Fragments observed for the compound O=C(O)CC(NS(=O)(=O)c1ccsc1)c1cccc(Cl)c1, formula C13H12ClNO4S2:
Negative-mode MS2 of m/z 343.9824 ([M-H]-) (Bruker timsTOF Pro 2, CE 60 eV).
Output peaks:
strong (>30%): 77.965 [NO2S-] 82.996 [C4H3S-] 161.969 [C4H4NO2S2-]
medium (5-30%): 96.999 98.007
weak (<5%): 114.002
